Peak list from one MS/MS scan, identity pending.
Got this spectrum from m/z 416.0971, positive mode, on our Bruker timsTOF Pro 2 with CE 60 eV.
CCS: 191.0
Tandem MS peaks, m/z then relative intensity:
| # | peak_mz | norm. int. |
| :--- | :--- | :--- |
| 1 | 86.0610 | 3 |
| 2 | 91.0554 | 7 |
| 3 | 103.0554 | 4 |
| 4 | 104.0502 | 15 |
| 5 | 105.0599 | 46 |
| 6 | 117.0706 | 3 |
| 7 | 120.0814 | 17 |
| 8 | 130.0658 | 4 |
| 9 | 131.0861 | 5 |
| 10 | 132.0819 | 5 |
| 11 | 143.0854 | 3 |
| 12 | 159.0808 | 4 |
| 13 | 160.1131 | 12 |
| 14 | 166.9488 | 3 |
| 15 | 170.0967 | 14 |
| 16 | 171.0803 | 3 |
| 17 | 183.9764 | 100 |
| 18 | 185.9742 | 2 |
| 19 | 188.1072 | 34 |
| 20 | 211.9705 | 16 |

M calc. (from [M+H]+): 416.0971 - 1.0073 = 415.0898 Da
Elemental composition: C20H22BrN3O2, +0.7 ppm, RDBE 11.
Key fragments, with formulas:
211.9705 C8H7BrNO+, loss of C12H16N2O
188.1072 C12H14NO+, loss of C8H9BrN2O
183.9764 C7H7BrN+, loss of C13H16N2O2
170.0967 C12H12N+, loss of C8H11BrN2O2
160.1131 C11H14N+, loss of C9H9BrN2O2
120.0814 C8H10N+, loss of C12H13BrN2O2
105.0599 C7H7N+, loss of C13H16BrN2O2
104.0502 C7H6N+, loss of C13H17BrN2O2
91.0554 C7H7+, loss of C13H16BrN3O2; benzyl/tropylium
Matched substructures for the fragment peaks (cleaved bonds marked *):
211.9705 *C(=O)Cc1nc(C)ccc1Br
188.1072 *C(CN1CCCC1=O)c1ccccc1
183.9764 *Cc1nc(C)ccc1Br
120.0814 *CC(N*)c1ccccc1
Answer: 2-(3-bromo-6-methylpyridin-2-yl)-N-[2-(2-oxopyrrolidin-1-yl)-1-phenylethyl]acetamide; C20H22BrN3O2; Cc1ccc(Br)c(CC(=O)NC(CN2CCCC2=O)c2ccccc2)n1
